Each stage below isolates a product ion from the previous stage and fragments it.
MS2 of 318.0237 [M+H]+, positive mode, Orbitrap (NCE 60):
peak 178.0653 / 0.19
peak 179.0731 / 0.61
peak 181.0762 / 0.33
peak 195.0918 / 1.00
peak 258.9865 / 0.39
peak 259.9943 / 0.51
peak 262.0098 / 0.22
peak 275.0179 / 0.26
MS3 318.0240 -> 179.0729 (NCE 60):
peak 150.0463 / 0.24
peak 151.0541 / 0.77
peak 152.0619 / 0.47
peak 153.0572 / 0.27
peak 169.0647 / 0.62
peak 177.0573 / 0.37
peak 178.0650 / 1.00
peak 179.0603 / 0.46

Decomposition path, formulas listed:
C14H13BrN3O+ -(CH4BrN2O)-> C13H9N+
FORMULA: C14H12BrN3O
NAME: 6-(2-amino-5-bromopyridin-3-yl)-3,4-dihydroisoquinolin-1(2H)-one
SMILES: Nc1ncc(Br)cc1-c1ccc2c(c1)CCNC2=O
